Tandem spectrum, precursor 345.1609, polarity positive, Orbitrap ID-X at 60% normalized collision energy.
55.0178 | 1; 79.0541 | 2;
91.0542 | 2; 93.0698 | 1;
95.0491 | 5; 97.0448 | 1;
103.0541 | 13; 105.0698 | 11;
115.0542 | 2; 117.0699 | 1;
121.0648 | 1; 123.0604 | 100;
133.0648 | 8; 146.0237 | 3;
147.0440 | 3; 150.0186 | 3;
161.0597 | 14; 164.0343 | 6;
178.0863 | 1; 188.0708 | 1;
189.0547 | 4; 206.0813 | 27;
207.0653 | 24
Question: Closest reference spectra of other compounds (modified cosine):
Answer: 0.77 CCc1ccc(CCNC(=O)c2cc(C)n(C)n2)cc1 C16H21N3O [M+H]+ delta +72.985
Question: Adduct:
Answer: [M+H]+
Question: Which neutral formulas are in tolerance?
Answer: C19H21FN2O3 (0.0 ppm), C15H25F4O2P (+2.3 ppm), C13H22FN6O2P (+3.0 ppm), C22H20N2O2 (+3.3 ppm); 32 CHNOPSFCl formulas within 5 ppm
Question: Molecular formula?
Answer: C19H21FN2O3
Question: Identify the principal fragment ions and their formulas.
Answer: 206.0813 C11H12NO3+; 161.0597 C10H9O2+; 123.0604 C8H8F+
Question: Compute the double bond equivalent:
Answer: 10
Question: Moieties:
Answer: amide; lactam; benzene ring; furan; aryl fluoride
Question: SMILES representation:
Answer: Cc1ccc(CNC(=O)c2coc3c2C(=O)NCC(C)(C)C3)cc1F
